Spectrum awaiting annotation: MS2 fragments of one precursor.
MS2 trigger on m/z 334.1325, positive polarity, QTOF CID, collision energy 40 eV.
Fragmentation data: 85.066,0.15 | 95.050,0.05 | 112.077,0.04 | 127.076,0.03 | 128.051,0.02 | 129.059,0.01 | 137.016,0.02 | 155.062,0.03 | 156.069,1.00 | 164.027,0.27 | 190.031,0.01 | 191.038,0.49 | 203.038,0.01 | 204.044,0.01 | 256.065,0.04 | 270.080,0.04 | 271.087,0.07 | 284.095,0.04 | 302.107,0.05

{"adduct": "[M+H]+", "neutral_mass": "333.1244", "formula": "C17H20ClN3O2", "smiles": "COCCC1(C(=O)NCc2c(Cl)cccc2-n2ccnc2)CC1", "name": "N-{[2-chloro-6-(1H-imidazol-1-yl)phenyl]methyl}-1-(2-methoxyethyl)cyclopropane-1-carboxamide"}
